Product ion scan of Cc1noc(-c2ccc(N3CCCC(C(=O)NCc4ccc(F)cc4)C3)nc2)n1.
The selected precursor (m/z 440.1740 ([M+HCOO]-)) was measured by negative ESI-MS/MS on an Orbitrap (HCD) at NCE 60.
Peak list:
+++ (>30%): 44.9976
++ (5-30%): 41.9980 [CNO-] 132.0559 [C7H6N3-] 134.0352 144.0560 [C8H6N3-] 158.0714 160.0508 [C8H6N3O-] 173.0460 [C8H5N4O-] 200.1184 [C12H14N3-] 201.0770 [C10H9N4O-] 202.0977 [C11H12N3O-] 206.0975 243.1242 [C13H15N4O-]
+ (<5%): 120.0249 175.0617 [C8H7N4O-] 187.0614 [C9H7N4O-]
